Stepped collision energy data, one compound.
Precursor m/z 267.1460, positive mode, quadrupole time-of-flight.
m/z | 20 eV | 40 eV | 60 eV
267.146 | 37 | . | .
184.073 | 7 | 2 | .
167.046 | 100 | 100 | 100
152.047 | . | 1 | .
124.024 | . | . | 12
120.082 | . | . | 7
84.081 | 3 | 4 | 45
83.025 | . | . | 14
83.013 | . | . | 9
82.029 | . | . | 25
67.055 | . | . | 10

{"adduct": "[M+H]+", "fragments": "167.046 C7H7N2O3+, 84.081 C5H10N+, 82.029 C4H4NO+", "formula": "C12H18N4O3", "smiles": "COc1ncnc(OC)c1C(=O)NC1CCNCC1"}
